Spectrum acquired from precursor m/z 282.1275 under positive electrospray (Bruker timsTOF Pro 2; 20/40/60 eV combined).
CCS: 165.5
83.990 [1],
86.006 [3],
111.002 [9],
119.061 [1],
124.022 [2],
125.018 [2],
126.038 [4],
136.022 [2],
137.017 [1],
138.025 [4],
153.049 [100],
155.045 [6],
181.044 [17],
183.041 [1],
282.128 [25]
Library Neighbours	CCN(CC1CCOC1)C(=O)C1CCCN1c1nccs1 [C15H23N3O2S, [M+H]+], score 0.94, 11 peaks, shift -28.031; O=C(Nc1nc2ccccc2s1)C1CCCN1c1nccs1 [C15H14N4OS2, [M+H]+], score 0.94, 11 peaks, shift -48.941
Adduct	[M+H]+
Candidate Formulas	C13H19N3O2S (+1.5 ppm), C10H17F2N3O4 (+5.4 ppm), C15H20ClNO2 (+7.0 ppm), C15H17F2NO2 (-8.9 ppm); 20 CHNOPSFCl formulas within 10 ppm
Formula	C13H19N3O2S
Fragments	181.044 C8H9N2OS+, 153.049 C7H9N2S+, 138.025 C6H6N2S+, 126.038 C6H8NS+, 111.002 C4H3N2S+, 86.006 C3H4NS+
Smiles	O=C(NC1CCOCC1)C1CCCN1c1nccs1
